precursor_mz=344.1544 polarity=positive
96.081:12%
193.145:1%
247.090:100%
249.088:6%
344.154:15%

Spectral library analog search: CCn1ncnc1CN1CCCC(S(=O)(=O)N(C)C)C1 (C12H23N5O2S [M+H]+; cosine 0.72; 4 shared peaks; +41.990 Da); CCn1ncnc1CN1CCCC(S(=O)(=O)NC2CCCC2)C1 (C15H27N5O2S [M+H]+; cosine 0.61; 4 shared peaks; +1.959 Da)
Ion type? [M+H]+
If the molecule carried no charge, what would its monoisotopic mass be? 343.1467
What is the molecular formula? C17H21N5OS
Which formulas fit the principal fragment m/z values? 247.090 C13H15N2OS+, 96.081 C6H10N+
Notes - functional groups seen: tertiary amine; pyrrolidine; thiophene
Output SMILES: Cc1nc(C)n(CC2CCCN2Cc2cc(-c3cccs3)on2)n1
Instrument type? Bruker timsTOF Pro 2
Energy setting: 20 eV
Collision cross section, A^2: 183.0
